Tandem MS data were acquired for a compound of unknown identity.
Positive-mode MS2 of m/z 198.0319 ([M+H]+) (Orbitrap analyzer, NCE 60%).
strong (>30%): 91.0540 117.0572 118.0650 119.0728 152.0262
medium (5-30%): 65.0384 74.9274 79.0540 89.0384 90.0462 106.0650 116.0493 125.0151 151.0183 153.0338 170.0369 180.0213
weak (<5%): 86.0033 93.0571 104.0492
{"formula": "C9H8ClNO2", "smiles": "O=C(O)c1cc2c(cc1Cl)NCC2"}
